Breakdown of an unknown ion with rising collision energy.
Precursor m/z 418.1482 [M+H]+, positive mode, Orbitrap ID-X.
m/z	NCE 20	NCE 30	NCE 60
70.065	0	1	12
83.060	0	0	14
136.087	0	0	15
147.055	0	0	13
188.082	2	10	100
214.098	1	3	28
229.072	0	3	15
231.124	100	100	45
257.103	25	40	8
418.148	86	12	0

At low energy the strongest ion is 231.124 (C12H15N4O+), but at high energy 188.082 (C10H10N3O+) outgrows it.
Question: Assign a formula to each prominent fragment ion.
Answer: 257.103 C13H13N4O2+; 231.124 C12H15N4O+; 229.072 C11H9N4O2+; 214.098 C12H12N3O+; 188.082 C10H10N3O+; 147.055 C8H7N2O+; 136.087 C7H10N3+; 83.060 C4H7N2+
Question: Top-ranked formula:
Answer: C20H18F3N5O2
Question: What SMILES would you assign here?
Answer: O=C(Nc1ccc(C(F)(F)F)cc1)N1CCN(c2ccc(-c3ccco3)nn2)CC1
